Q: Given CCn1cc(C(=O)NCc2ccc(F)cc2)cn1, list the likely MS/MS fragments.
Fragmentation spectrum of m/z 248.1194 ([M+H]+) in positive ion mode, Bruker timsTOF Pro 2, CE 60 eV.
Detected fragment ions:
M/Z	Int. (%)	annotation
83.0300	53
89.0396	6
95.0246	6	C4H3N2O+
109.0455	100	C7H6F+
Ion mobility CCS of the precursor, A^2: 158.2
